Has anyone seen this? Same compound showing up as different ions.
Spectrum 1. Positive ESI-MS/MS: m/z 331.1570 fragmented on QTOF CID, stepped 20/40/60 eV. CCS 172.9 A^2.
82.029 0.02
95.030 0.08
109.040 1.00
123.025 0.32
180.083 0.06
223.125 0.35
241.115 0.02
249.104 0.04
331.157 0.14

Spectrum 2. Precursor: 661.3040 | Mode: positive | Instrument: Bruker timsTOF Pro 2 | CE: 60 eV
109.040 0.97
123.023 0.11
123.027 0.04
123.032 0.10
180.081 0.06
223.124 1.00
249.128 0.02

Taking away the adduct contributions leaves 330.1497 from 331.1570 as [M+H]+; 330.1484 from 661.3040 as [2M+H]+.
1. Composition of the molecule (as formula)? C17H19FN4O2
2. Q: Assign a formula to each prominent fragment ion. from the [M+H]+ precursor, 223.125 C12H16FN2O+; 180.083 C10H11FNO+; 123.025 C7H4FO+; 109.040 C5H5N2O+; 95.030 C6H4F+
3. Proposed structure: Cc1[nH]ncc1C(=O)N1CCCN(C(=O)c2ccc(F)cc2)CC1
4. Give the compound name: 1-(4-fluorobenzoyl)-4-(5-methyl-1H-pyrazole-4-carbonyl)-1,4-diazepane
